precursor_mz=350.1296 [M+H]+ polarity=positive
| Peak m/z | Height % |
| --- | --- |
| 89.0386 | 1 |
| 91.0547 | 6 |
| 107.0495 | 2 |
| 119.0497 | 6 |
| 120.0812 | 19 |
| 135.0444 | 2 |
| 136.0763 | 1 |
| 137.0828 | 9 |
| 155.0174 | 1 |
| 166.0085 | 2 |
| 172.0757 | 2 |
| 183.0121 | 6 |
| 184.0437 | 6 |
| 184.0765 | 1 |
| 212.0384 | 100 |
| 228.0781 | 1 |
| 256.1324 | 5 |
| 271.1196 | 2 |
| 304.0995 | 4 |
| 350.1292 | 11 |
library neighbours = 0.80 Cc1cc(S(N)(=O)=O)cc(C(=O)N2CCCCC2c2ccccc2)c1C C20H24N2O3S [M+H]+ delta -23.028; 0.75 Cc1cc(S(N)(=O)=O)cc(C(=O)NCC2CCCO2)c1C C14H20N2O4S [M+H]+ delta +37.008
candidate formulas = C17H20ClF4N (+0.8 ppm), C10H25FN3O5PS (-3.8 ppm), C15H19N5O3S (+4.2 ppm), C11H23Cl2F2N5O (-7.0 ppm); 76 CHNOPSFCl formulas within 10 ppm
formula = C15H19N5O3S
groups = amide, sulfonamide, benzene ring
smiles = CNS(=O)(=O)c1ccc(C)c(C(=O)N2CCn3c(C)nnc3C2)c1
name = N,4-dimethyl-3-{3-methyl-5H,6H,7H,8H-[1,2,4]triazolo[4,3-a]pyrazine-7-carbonyl}benzene-1-sulfonamide
instrument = Bruker timsTOF Pro 2
collision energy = 40 eV
ccs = 176.7
